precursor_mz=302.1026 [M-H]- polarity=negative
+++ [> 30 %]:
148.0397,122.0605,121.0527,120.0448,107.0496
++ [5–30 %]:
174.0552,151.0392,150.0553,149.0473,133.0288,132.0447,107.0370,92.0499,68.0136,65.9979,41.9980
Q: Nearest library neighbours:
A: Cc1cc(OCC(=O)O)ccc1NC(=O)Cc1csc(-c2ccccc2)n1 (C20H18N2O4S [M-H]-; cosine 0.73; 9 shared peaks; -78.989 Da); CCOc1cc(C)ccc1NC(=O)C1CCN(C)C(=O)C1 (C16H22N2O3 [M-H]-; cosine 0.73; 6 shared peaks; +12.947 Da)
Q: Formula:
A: C16H17NO5
Q: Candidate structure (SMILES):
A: Cc1cc2c(cc1NC(=O)C1CC=CCC1C(=O)O)OCO2
Q: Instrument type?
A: Orbitrap ID-X
Q: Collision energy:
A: NCE 60%
